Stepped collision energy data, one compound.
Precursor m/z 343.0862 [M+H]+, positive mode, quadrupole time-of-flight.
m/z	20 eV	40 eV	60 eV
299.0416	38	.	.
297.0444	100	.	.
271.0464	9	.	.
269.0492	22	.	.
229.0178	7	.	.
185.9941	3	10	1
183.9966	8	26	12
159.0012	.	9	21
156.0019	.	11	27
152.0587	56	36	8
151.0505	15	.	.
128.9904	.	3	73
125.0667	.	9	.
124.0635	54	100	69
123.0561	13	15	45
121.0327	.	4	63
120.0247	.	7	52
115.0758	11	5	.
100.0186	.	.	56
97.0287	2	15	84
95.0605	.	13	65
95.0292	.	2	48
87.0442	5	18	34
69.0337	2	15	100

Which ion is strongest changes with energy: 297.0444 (C13H11ClFN2O3+) at the low end, 69.0337 (C4H5O+) at the high end.
{"fragments": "297.0444 C13H11ClFN2O3+; 269.0492 C12H11ClFN2O2+; 159.0012 C7H5ClFO+; 151.0505 C7H7N2O2+; 128.9904 C6H3ClF+; 124.0635 C6H8N2O+; 115.0758 C6H11O2+; 97.0287 C5H5O2+", "formula": "C15H16ClFN2O4", "smiles": "CCOC1(c2nnc(COc3ccc(F)cc3Cl)o2)CCOC1"}
